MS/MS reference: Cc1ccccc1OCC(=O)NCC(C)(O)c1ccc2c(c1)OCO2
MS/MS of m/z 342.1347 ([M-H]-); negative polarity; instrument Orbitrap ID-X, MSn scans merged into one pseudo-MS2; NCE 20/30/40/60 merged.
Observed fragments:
75.0081: 75
106.0425: 7 (C7H6O-)
107.0500: 100 (C7H7O-)
